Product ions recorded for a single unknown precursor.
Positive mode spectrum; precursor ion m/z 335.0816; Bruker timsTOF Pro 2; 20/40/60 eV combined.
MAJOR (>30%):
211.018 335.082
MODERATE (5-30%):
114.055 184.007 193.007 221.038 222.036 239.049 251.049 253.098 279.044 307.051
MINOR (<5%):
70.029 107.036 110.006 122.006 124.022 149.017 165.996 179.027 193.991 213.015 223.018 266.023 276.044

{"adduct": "[M+H]+", "formula": "C14H14N4O4S", "smiles": "CCOC(=O)c1sc2ncn(Cc3nnc(C)o3)c(=O)c2c1C"}
